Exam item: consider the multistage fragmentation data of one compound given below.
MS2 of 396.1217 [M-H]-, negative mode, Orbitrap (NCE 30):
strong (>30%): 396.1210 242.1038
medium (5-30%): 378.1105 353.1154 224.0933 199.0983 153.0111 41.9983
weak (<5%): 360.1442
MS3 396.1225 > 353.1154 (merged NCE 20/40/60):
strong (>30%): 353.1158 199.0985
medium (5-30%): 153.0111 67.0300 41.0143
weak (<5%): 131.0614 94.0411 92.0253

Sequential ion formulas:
C20H19ClN5O2- -(CHNO)-> C19H18ClN4O-
FORMULA: C20H20ClN5O2
SMILES: NC(=O)c1cnc(NCCc2ccc(O)c(Cl)c2)nc1NCc1ccccc1
